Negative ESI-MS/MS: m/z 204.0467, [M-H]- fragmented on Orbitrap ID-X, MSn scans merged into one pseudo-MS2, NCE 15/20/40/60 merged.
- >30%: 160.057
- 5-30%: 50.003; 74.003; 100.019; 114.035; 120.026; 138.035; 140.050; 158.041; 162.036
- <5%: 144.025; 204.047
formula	C11H8FNO2
smiles	c1c(F)cc(C#N)cc1C1(C(=O)O)CC1
